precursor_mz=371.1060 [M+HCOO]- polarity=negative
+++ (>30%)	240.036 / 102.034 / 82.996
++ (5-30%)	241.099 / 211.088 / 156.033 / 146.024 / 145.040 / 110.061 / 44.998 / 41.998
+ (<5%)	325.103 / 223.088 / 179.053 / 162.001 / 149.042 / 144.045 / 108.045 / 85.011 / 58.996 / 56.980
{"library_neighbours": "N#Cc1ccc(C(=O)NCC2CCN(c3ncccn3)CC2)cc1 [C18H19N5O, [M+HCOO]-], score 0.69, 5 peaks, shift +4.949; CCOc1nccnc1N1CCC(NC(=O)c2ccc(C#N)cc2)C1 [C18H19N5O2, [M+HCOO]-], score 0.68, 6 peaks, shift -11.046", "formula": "C18H18N2O2S", "diagnostic_ions": "41.998 = cyanate", "smiles": "c1ccsc1C(NC(=O)c1cccc(C#N)c1)C1CCOCC1", "instrument": "Orbitrap ID-X", "collision_energy": "NCE 60"}
